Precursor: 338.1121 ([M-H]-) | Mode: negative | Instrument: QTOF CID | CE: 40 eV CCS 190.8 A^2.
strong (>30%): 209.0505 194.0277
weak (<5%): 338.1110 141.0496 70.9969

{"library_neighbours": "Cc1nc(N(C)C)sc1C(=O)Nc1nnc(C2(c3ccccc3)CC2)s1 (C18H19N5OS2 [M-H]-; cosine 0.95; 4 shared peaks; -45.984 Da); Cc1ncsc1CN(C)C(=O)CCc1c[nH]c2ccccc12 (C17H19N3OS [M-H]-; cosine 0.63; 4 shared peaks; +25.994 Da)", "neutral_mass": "339.1188", "formula": "C14H21N5OS2", "fragments": "141.0496 C6H9N2S-", "smiles": "CCC(CC)c1nnc(NC(=O)c2sc(N(C)C)nc2C)s1"}
